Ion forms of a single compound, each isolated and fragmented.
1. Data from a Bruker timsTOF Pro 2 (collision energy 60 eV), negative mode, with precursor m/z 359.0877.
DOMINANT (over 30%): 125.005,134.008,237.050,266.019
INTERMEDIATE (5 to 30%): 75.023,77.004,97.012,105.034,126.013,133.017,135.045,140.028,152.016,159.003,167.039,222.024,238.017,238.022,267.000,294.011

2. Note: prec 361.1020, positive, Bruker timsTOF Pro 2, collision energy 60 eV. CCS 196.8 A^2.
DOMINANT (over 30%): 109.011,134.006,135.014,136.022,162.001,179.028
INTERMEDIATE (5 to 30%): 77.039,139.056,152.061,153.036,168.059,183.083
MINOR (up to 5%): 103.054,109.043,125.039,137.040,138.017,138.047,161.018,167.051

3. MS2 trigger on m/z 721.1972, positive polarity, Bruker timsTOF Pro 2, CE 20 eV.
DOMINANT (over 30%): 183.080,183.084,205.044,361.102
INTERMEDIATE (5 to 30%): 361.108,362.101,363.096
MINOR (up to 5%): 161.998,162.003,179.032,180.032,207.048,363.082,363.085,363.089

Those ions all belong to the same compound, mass 360.0950 from 359.0877 as [M-H]-; 360.0947 from 361.1020 as [M+H]+; 360.0950 from 721.1972 as [2M+H]+.
1. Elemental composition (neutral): C18H17FN2O3S
2. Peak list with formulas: from the [2M+H]+ precursor, 361.102 C18H18FN2O3S+
3. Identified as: N-[1-(2-fluoro-4,5-dimethoxyphenyl)ethyl]-1,3-benzothiazole-6-carboxamide
4. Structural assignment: COc1cc(F)c(C(C)NC(=O)c2ccc3ncsc3c2)cc1OC
